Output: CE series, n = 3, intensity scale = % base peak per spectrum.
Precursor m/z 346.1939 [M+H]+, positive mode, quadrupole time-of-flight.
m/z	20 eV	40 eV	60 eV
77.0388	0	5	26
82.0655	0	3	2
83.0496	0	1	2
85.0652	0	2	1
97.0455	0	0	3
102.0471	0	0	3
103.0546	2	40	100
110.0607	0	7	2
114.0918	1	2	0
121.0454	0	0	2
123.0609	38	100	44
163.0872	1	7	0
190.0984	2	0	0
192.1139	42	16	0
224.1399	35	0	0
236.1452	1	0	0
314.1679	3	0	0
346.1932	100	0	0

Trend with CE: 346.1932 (C19H25FN3O2+) dominant early, 103.0546 (C8H7+) dominant late.
Formula	C19H24FN3O2
Smiles	COC1(c2nc(C3CC3)no2)CCN(C(C)c2ccccc2F)CC1
